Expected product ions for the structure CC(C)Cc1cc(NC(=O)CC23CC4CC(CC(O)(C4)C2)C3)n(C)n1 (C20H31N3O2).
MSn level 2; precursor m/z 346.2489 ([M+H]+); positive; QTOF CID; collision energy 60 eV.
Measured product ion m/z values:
93.070	20
95.050	13
96.056	13
98.072	63
107.086	8
111.080	38
151.112	8
154.134	100
